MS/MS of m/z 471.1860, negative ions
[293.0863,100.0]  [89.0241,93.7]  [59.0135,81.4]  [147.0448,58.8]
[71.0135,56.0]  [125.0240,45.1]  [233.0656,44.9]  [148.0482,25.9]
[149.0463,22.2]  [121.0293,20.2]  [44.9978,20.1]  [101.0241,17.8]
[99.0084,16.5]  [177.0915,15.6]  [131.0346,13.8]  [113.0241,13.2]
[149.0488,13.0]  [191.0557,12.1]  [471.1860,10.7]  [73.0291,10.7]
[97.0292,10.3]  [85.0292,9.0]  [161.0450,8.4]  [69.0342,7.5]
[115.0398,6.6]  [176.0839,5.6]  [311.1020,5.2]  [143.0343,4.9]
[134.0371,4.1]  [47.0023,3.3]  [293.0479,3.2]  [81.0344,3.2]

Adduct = [M-H]-
Formula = C22H32O11
Smiles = C(O)C1(O)COC(OCC2OC(Oc3ccc(O)c(CC=C(C)C)c3)C(O)C(O)C2O)C1O
Instrument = Orbitrap ID-X
Collision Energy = merged NCE 20/30/60
